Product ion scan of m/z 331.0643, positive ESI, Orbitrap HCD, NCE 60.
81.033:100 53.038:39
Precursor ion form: [M+Na]+. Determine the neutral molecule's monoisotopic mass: 308.0750. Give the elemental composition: C15H17ClN2OS. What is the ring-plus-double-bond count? 8. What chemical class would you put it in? Organoheterocyclic compounds > Azoles > Thiazoles. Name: Azoramide. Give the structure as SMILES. CCCC(=O)NCCc1csc(-c2ccc(Cl)cc2)n1.
